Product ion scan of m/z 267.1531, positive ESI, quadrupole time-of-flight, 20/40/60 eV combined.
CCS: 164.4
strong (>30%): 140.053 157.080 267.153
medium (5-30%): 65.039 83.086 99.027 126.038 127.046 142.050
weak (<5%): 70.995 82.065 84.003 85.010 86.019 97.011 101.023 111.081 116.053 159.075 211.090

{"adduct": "[M+H]+", "neutral_mass": "266.1453", "precursor_ion": "C14H23N2OS+", "fragments": "157.080 C7H13N2S+; 140.053 C7H10NS+; 127.046 C6H9NS+; 126.038 C6H8NS+; 83.086 C6H11+", "formula": "C14H22N2OS", "rdbe": "5", "groups": "amide; thiazole", "name": "N-[2-(2,4-dimethyl-1,3-thiazol-5-yl)ethyl]-3,3-dimethylcyclobutane-1-carboxamide", "smiles": "Cc1nc(C)c(CCNC(=O)C2CC(C)(C)C2)s1"}
